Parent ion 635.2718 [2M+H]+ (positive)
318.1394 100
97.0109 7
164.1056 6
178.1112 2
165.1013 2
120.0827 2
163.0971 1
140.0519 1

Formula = C15H19N5OS
Precursor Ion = C30H39N10O2S2+
Rdbe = 9
Groups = amide; tertiary amine; thiophene
Smiles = C1CN(CC(=O)NCc2cccs2)Cc2nnc(C3CC3)n21
Instrument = Bruker timsTOF Pro 2
Collision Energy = 20/40/60 eV combined
Ccs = 239.3
